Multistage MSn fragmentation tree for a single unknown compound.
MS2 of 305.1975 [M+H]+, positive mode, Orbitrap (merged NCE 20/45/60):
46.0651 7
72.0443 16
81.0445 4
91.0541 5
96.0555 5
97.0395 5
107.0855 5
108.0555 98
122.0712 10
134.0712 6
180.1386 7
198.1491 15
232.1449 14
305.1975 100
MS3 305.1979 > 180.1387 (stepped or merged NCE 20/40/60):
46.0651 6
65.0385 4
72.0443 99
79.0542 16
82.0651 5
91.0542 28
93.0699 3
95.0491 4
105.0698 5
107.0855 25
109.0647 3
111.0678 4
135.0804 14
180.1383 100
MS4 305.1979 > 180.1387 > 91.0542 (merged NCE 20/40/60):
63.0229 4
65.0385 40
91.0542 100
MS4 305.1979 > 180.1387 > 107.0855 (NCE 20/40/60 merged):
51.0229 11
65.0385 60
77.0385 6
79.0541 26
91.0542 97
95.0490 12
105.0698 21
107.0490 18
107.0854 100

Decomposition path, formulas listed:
C16H25N4O2+ -(C5H7N3O)-> C11H18NO+ -(C4H11NO)-> C7H7+
C16H25N4O2+ -(C5H7N3O)-> C11H18NO+ -(C3H7NO)-> C8H11+
Neutral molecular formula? C16H24N4O2
Predicted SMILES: CN(C)C(=O)C1CCC(C2CCN(c3ncccn3)CC2)O1
